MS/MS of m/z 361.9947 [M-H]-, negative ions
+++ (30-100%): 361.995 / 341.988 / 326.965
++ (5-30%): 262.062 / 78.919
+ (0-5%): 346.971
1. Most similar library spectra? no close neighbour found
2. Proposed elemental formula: C15H11BrFN3O2
3. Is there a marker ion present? 78.919 = bromide
4. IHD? 11
5. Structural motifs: phenol, methoxy, aniline nitrogen, benzene ring, pyrimidine, aryl fluoride, aryl bromide
6. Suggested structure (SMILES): c12cc(OC)c(O)cc1ncnc2Nc1ccc(Br)cc1F
7. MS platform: Orbitrap ID-X
8. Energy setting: NCE 20%
